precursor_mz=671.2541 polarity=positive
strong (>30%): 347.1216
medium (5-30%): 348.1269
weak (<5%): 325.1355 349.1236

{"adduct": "[2M+Na]+", "formula": "C15H20N2O6", "fragments": "347.1216 C15H20N2NaO6+", "rdbe": "7", "instrument": "Bruker timsTOF Pro 2", "collision_energy": "20 eV", "ccs": "241.4"}
